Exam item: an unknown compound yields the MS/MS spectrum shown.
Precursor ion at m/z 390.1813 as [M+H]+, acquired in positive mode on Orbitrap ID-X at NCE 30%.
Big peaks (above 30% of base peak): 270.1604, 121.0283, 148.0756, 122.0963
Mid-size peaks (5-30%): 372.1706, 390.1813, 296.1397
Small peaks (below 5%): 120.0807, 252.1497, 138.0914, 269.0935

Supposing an [M+H]+ ion, M works out to 390.1813 - 1.0073 = 389.1740 Da.
Candidates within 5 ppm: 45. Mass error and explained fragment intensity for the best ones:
C14H25FN7O3P -0.1 ppm, 100%
C23H23N3O3 +0.2 ppm, 100%
C15H25ClFN7O2 -0.5 ppm, 100%
C13H21F2N9O3 +1.2 ppm, 100%
C15H27N5O5S +1.9 ppm, 100%
Equal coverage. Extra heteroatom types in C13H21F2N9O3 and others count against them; C23H23N3O3 stands (+0.2 ppm, RDBE 14).
How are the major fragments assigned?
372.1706 C23H22N3O2+, loss of water (H2O)
270.1604 C16H20N3O+, loss of C7H4O2
148.0756 C9H10NO+, loss of C14H14N2O2
122.0963 C8H12N+, loss of C15H12N2O3
121.0283 C7H5O2+, loss of C16H19N3O
Structural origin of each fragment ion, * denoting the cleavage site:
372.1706 *c1ccc(C(=O)Nc2cc(NC(=O)c3cccc(N(C)C)c3)ccc2C)cc1
270.1604 *Nc1cc(NC(=O)c2cccc(N(C)C)c2)ccc1C
148.0756 *C(=O)c1cccc(N(C)C)c1
122.0963 *c1cccc(N(C)C)c1
Assign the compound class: Anilides
Structure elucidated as Cc1ccc(NC(=O)c2cccc(N(C)C)c2)cc1NC(=O)c1ccc(O)cc1; its formula is C23H23N3O3.
